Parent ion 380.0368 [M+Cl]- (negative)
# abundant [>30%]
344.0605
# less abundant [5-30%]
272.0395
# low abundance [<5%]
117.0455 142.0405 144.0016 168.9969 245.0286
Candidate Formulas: C10H21ClN3O4PS (-1.4 ppm), C17H13ClFN3O2 (-1.8 ppm), C18H11N5OS (-3.0 ppm); 46 CHNOPSFCl formulas within 5 ppm
Formula: C17H13ClFN3O2
Smiles: c1cc(F)c(Cl)cc1Nc1nc(C(=O)OCC)nc2ccccc12
Name: ethyl 4-[(3-chloro-4-fluorophenyl)amino]quinazoline-2-carboxylate
Instrument: Orbitrap ID-X, MSn scans merged into one pseudo-MS2
Collision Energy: merged NCE 15/20/40/60
